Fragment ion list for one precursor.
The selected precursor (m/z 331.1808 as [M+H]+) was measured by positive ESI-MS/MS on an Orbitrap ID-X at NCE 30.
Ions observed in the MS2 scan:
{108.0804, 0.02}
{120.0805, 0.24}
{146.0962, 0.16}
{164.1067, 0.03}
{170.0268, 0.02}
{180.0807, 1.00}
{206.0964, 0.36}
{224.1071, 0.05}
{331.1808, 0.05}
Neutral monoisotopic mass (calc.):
330.1732
What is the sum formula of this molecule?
C22H22N2O
Structural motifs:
alcohol; aniline nitrogen; benzene ring; indole
What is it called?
1-(9H-carbazol-9-yl)-3-[(4-methylphenyl)amino]propan-2-ol
Give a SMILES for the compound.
c1ccc2c(c1)c1ccccc1n2CC(O)CNc1ccc(C)cc1
